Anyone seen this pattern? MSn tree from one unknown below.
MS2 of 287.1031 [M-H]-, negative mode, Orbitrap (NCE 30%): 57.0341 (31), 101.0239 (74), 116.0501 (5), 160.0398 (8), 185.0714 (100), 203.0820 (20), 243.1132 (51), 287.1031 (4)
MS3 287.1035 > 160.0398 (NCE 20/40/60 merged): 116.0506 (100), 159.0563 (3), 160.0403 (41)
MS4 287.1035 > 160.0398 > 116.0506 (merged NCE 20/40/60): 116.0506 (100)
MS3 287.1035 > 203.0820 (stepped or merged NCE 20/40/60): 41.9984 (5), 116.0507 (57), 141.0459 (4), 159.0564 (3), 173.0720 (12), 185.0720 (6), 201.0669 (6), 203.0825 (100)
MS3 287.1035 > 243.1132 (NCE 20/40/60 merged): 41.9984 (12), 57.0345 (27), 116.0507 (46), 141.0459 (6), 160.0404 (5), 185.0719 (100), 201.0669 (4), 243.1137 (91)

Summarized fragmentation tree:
C15H15N2O4- -(C4H4O2)-> C11H11N2O2-
C15H15N2O4- -(CO2)-> C14H15N2O2-
1. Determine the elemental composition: C15H16N2O4
2. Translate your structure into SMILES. O=C(O)CC1COCCN1C(=O)c1cccc2cc[nH]c12
